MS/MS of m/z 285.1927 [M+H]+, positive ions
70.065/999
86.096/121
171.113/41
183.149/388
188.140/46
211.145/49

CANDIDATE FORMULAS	C10H25FN4O4 (-2.0 ppm), C13H24N4O3 (+2.1 ppm), C11H26F2N4S (+2.8 ppm)
FORMULA	C13H24N4O3
FRAGMENTS	211.145 C11H19N2O2+; 188.140 C8H18N3O2+; 183.149 C10H19N2O+; 171.113 C8H15N2O2+; 86.096 C5H12N+; 70.065 C4H8N+
RDBE	4
CLASS	Organic acids and derivatives > Carboxylic acids and derivatives > Amino acids, peptides, and analogues
GROUPS	amide; secondary amine; pyrrolidine
NAME	Melanostatin
SMILES	CC(C)CC(NC(=O)C1CCCN1)C(=O)NCC(N)=O
REPORTED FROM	Streptomyces clavifer
INSTRUMENT	Orbitrap ID-X
COLLISION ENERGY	NCE 30
